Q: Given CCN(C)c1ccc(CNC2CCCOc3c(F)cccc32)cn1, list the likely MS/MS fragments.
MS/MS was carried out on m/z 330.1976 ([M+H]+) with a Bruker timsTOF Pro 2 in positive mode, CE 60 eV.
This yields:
Big peaks (above 30% of base peak): 92.050 109.076 121.077 123.092 136.087 151.124
Mid-size peaks (5-30%): 80.050 82.065 93.057 94.066 107.063 122.097 135.090 136.100 137.107 164.119
